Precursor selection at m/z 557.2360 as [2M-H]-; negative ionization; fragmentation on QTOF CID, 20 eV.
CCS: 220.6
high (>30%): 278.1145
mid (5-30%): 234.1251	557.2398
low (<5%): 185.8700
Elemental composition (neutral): C13H17N3O4. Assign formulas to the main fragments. 278.1145 C13H16N3O4-, 234.1251 C12H16N3O2-. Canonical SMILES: Cc1ncc(C(=O)N2CCOCC2CC(=O)O)c(C)n1.
